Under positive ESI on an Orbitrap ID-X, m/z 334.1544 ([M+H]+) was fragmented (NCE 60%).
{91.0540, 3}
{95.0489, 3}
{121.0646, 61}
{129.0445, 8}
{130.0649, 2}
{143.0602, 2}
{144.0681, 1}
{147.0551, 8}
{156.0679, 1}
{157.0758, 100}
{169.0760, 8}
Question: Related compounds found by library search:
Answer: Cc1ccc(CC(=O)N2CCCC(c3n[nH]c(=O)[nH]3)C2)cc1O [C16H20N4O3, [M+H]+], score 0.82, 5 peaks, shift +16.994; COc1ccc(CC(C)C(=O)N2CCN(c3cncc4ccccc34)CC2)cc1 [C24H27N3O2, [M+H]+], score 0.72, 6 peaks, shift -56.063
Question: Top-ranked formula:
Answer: C20H19N3O2
Question: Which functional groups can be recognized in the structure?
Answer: amide; methoxy; benzene ring
Question: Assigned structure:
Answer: COc1ccc(CC(=O)N2CC(c3cnc4ccccc4n3)C2)cc1
